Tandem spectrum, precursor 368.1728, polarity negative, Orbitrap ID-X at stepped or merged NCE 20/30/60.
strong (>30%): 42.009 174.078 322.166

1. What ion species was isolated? [M+HCOO]-
2. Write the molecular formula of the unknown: C18H21N5O
3. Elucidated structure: Cc1ccc(-n2nnnc2NCC(O)c2cc(C)cc(C)c2)cc1
